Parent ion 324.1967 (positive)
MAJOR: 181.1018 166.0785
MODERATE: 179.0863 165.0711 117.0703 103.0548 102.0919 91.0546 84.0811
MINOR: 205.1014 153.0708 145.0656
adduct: [M+H]+
candidate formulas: C14H25N7S (+0.6 ppm), C21H25NO2 (+2.8 ppm), C15H27F2NO4 (-4.3 ppm), C10H25N7O5 (-7.1 ppm); 21 CHNOPSFCl formulas within 10 ppm
formula: C21H25NO2
precursor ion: C21H26NO2+
fragments: 181.1018 C14H13+, 179.0863 C14H11+, 103.0548 C8H7+, 102.0919 C5H12NO+, 84.0811 C5H10N+
smiles: O=C(CC(Cc1ccccc1)c1ccccc1)N1CCC(O)CC1
instrument: Bruker timsTOF Pro 2
collision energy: 40 eV
ccs: 178.3
